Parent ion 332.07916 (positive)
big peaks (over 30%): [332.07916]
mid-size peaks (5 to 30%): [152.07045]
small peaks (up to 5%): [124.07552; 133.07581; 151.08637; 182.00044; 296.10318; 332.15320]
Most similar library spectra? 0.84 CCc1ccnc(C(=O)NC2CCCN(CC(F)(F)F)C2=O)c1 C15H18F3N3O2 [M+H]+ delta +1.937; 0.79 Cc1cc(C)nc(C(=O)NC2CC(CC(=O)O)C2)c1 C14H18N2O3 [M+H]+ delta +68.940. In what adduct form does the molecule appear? [M+H]+. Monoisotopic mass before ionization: 331.0724. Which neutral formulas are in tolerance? C16H14ClN3O3 (-1.5 ppm), C9H13F4N5O2S (-2.2 ppm), C9H11ClFN9O2 (+3.2 ppm), C9H19ClFN5OS2 (+4.6 ppm); 36 CHNOPSFCl formulas within 5 ppm. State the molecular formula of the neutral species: C16H14ClN3O3. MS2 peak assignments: 151.08637 C8H11N2O+. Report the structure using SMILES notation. CCc1ccc(C(=O)NN=Cc2cc3c(cc2Cl)OCO3)nc1. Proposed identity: N'-[(6-chloro-1,3-benzodioxol-5-yl)methylene]-5-ethyl-2-pyridinecarbohydrazide. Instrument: Orbitrap ID-X. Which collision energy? 15% (normalized).
